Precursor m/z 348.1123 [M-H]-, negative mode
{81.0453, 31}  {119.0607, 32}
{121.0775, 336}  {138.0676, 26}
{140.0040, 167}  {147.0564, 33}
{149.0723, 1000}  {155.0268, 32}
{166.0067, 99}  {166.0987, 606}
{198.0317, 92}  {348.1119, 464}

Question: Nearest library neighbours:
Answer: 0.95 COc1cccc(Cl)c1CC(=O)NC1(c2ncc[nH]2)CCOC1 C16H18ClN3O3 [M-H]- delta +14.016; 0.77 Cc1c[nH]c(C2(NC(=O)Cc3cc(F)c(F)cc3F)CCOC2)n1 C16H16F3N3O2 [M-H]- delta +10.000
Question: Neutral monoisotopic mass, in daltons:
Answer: 349.1193
Question: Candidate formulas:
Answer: C17H20ClN3O3 (+0.7 ppm), C10H26Cl2N5O2P (-1.5 ppm), C11H24FNO8S (-3.1 ppm), C13H24N3O4PS (-8.4 ppm), C14H24ClN3O3S (-8.9 ppm); 80 CHNOPSFCl formulas within 10 ppm
Question: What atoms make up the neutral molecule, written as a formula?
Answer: C17H20ClN3O3
Question: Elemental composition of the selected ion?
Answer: C17H19ClN3O3-
Question: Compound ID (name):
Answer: 2-(2-chloro-6-methoxyphenyl)-N-[3-(4-methyl-1H-imidazol-2-yl)oxolan-3-yl]acetamide
Question: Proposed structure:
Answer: N(C(=O)Cc1c(Cl)cccc1OC)C1(c2nc(C)c[nH]2)CCOC1
Question: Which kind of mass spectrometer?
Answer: Bruker timsTOF Pro 2
Question: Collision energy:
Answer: 20/40/60 eV combined
Question: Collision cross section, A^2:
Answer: 188.8
